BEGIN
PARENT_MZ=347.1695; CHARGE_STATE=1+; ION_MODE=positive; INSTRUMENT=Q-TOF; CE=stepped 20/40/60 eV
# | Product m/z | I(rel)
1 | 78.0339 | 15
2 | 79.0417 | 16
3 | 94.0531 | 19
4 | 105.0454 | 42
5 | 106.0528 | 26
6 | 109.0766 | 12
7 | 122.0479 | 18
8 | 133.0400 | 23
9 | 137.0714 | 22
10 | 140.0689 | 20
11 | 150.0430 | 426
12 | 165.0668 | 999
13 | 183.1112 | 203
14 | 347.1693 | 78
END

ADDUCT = [M+H]+
NEUTRAL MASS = 346.1617
PRECURSOR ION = C15H22F3N4O2+
FRAGMENTS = 183.1112 C7H14F3N2+, 165.0668 C8H9N2O2+, 150.0430 C7H6N2O2+
FORMULA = C15H21F3N4O2
GROUPS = methoxy; tertiary amine; urea; pyridine; piperazine; trifluoromethyl
SMILES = COc1ncc(C)cc1NC(=O)N1CCN(C(C)C(F)(F)F)CC1
